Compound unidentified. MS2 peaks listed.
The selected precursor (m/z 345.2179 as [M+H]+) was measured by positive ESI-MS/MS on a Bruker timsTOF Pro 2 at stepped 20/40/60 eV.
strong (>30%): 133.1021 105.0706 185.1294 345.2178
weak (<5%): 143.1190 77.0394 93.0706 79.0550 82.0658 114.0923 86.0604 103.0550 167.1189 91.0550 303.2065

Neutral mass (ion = [M+H]+): 345.2179 - 1.0073 = 344.2106 Da.
Formula: C20H28N2O3, +1.8 ppm, RDBE 8 (one of 27 candidates at 10 ppm).
Working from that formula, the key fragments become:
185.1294 C9H17N2O2+, loss of C11H12O
143.1190 C7H15N2O+, loss of C13H14O2
133.1021 C10H13+, loss of C10H16N2O3
77.0394 C6H5+, loss of C14H24N2O3; phenyl
Result: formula C20H28N2O3, SMILES CC(=O)N1CCOC2CCN(C(=O)C(C)(C)c3ccccc3C)CC21
